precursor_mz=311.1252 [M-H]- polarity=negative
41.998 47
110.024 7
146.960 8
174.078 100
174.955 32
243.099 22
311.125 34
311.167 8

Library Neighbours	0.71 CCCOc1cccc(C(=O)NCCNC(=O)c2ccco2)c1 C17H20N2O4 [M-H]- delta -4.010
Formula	C15H16N6O2
Diagnostic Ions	41.998 = cyanate
Rdbe	11
Smiles	Cc1nccn1-c1cc(NCCNC(=O)c2ccco2)ncn1
Instrument	Orbitrap ID-X
Collision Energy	NCE 30%
